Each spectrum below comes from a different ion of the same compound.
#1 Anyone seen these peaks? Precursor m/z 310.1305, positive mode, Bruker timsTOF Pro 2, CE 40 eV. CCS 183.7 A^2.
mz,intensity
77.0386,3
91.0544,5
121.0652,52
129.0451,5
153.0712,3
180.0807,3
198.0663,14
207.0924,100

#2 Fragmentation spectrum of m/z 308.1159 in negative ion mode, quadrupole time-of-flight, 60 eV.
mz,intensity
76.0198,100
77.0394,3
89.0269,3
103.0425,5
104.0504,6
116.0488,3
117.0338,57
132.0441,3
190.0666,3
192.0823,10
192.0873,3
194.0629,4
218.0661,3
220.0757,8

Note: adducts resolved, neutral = 309.1232 from 310.1305 as [M+H]+; 309.1232 from 308.1159 as [M-H]-.
Give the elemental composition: C16H15N5O2
Which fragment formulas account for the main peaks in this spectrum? from the [M+H]+ precursor, 180.0807 C13H10N+, 121.0652 C8H9O+, 91.0544 C7H7+, 77.0386 C6H5+
Can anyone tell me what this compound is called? 2-methoxy-2-phenyl-N-[4-(1H-1,2,3,4-tetrazol-5-yl)phenyl]acetamide
Give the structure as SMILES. COC(C(=O)Nc1ccc(-c2nnn[nH]2)cc1)c1ccccc1
